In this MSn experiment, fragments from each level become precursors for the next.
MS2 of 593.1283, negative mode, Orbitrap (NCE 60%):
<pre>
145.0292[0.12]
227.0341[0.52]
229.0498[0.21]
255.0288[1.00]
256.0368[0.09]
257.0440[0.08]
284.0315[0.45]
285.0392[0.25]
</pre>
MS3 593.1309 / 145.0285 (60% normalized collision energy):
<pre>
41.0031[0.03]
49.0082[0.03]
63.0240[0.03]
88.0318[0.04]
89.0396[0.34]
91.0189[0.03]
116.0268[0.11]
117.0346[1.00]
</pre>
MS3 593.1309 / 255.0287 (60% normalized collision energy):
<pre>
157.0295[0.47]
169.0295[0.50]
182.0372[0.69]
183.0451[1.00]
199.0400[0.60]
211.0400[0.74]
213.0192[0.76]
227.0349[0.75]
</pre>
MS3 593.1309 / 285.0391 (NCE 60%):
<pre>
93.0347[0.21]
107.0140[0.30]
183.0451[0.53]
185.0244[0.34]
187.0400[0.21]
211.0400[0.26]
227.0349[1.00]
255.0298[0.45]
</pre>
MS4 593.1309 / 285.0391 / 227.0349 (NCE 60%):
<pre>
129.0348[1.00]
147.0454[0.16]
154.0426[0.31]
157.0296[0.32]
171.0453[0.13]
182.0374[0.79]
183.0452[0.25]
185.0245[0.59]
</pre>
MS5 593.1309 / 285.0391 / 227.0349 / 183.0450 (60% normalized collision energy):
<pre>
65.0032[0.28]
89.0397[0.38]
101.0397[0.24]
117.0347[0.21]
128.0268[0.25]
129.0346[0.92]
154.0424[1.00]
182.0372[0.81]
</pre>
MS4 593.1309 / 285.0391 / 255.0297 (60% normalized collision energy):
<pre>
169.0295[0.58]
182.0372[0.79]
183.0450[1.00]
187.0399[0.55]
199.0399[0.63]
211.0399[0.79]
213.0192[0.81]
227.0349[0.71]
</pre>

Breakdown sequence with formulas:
C30H25O13-, minus C21H20O11 gives C9H5O2-
C30H25O13-, minus C16H18O8 gives C14H7O5-
C30H25O13-, minus C15H16O7 gives C15H9O6-, minus C2H2O2 gives C13H7O4-, minus CO2 gives C12H7O2-
C30H25O13-, minus C15H16O7 gives C15H9O6-, minus CH2O gives C14H7O5-
1. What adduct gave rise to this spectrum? [M-H]-
2. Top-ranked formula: C30H26O13
3. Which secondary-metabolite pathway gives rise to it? Shikimates and Phenylpropanoids; Flavonoids; Flavonols
4. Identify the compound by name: Tiliroside
5. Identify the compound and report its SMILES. O=C(C=Cc1ccc(O)cc1)OCC1OC(Oc2c(-c3ccc(O)cc3)oc3cc(O)cc(O)c3c2=O)C(O)C(O)C1O
6. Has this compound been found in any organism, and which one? Quercus ilex, Phlomoides spectabilis, Pteridium aquilinum and others
